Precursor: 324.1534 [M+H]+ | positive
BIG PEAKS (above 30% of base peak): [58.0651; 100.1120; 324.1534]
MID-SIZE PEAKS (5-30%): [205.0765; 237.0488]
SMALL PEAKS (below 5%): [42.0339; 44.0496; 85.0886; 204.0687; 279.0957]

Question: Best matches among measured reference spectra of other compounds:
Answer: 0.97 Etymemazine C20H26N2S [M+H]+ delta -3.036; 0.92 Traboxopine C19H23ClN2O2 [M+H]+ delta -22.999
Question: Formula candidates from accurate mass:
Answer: C14H24F2NO3P (-0.2 ppm), C19H21N3S (+1.6 ppm), C10H21F4N3O4 (-2.2 ppm), C9H19F2N9S (+2.8 ppm); 18 CHNOPSFCl formulas within 5 ppm
Question: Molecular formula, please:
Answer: C19H21N3S
Question: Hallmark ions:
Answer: 58.0651 = dimethyliminium
Question: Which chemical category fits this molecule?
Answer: Phenothiazines
Question: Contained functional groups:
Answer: tertiary amine; aniline nitrogen; nitrile; benzene ring
Question: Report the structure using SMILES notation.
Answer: CC(CN(C)C)CN1c2ccccc2Sc2ccc(C#N)cc21
Question: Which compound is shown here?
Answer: Cyamemazine
Question: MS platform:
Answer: Orbitrap ID-X
Question: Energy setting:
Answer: stepped or merged NCE 20/30/45/60
